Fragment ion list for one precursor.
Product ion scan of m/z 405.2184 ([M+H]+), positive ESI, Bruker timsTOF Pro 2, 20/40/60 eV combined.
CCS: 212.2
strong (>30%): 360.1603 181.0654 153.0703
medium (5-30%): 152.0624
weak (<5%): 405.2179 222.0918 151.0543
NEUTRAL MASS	404.2100
PRECURSOR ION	C25H29N2O3+
FRAGMENTS	360.1603 C23H22NO3+; 181.0654 C13H9O+; 153.0703 C12H9+
FORMULA	C25H28N2O3
RDBE	13
SMILES	O(C)c1cc(C(CNC(=O)c2ccc(-c3ccccc3)cc2)N(C)C)ccc1OC
